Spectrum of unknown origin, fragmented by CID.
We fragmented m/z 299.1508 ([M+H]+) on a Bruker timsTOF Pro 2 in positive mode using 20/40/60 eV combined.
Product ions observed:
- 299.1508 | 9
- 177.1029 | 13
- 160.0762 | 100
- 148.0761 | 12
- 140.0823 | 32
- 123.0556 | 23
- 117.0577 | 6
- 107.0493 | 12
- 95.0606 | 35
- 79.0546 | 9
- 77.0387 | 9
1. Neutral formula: C16H18N4O2
2. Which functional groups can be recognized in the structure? amide; benzene ring; pyrazole
3. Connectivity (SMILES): Cc1cc(CC(=O)NCCc2nc3c(C)cccc3o2)n[nH]1
4. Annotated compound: N-[2-(4-methyl-1,3-benzoxazol-2-yl)ethyl]-2-(5-methyl-1H-pyrazol-3-yl)acetamide
